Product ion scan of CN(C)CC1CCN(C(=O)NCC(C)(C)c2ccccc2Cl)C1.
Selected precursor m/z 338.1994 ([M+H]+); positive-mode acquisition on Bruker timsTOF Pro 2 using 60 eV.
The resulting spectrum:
* 67.055 [5.6] C5H7+
* 69.070 [2.6] C5H9+
* 77.038 [2.7] C6H5+
* 82.066 [8.3] C5H8N+
* 83.049 [2.7] C5H7O+
* 84.081 [100.0] C5H10N+
* 86.096 [2.7] C5H12N+
* 89.039 [11.1]
* 98.097 [5.6] C6H12N+
* 99.001 [4.3]
* 103.054 [6.6] C8H7+
* 111.000 [6.5] C6H4Cl+
* 125.016 [97.0] C7H6Cl+
* 129.140 [5.9] C7H17N2+
* 138.995 [10.5]
* 139.032 [2.5] C8H8Cl+
* 155.118 [4.1] C8H15N2O+
Collision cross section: 174.8
